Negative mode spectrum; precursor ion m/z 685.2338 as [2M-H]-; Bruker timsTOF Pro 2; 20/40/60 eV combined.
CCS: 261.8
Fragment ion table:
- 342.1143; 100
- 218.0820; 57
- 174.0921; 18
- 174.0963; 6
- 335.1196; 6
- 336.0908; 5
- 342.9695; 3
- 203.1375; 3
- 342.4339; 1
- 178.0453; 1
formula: C19H18FNO4
groups: carboxylic acid; amide; benzene ring; aryl fluoride
smiles: c12cccc(F)c1CN(C(=O)CCc1ccccc1C(=O)O)CCO2
